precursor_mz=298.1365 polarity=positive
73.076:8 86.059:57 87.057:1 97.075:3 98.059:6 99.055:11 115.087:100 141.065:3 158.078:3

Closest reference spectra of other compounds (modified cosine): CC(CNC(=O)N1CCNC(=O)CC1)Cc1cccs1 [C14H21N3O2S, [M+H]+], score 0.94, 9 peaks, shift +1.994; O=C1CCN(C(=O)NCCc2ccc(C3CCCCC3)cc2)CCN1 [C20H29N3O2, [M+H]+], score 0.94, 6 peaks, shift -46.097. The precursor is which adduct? [M+H]+. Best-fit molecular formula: C14H17F2N3O2. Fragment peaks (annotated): 115.087 C5H11N2O+; 99.055 C4H7N2O+; 86.059 C4H8NO+. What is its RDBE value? 7. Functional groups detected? lactam; urea; benzene ring; aryl fluoride. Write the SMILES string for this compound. O=C1CCN(C(=O)NCCc2cc(F)ccc2F)CCN1. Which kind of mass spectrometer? Bruker timsTOF Pro 2. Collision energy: 20 eV. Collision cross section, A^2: 158.4.
